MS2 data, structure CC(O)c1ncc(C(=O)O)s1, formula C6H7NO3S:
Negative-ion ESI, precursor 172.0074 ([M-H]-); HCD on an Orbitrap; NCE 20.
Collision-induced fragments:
128.017 ... 999 = C5H6NOS- | 56.980 ... 666 | 83.991 ... 79 = C3H2NS- | 172.006 ... 31
